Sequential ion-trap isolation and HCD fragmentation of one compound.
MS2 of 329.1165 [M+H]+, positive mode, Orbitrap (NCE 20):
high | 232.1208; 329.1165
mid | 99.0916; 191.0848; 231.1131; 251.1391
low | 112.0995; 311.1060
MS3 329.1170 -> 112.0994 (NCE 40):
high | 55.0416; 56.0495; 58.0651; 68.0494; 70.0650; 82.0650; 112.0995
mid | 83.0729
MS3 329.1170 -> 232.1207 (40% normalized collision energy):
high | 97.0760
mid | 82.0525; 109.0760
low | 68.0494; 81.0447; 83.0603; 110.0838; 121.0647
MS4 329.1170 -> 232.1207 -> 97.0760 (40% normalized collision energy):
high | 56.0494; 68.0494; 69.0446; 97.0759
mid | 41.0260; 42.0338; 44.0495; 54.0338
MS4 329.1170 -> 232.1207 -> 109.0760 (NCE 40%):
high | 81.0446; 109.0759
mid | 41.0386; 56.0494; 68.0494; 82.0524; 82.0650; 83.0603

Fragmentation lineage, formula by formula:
C14H21N2O5S+ -(C8H9O5S)-> C6H12N2+
C14H21N2O5S+ -(CH5O3S)-> C13H16N2O2+ -(C8H7O2)-> C5H9N2+
C14H21N2O5S+ -(CH5O3S)-> C13H16N2O2+ -(C7H7O2)-> C6H9N2+
formula: C14H20N2O5S
smiles: CS(=O)(=O)N1CCN(CCOc2cccc(C(=O)O)c2)CC1
